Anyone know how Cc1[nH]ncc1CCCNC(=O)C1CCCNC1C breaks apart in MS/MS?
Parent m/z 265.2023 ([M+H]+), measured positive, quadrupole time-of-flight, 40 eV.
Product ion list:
95.0607  100% C5H7N2+
98.0970  79% C6H12N+
121.0764  9% C7H9N2+
123.0919  92% C7H11N2+
126.0920  22% C7H12NO+
140.1186  65% C7H14N3+
166.0980  17% C8H12N3O+
222.1605  46% C12H20N3O+
Collision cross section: 162.8
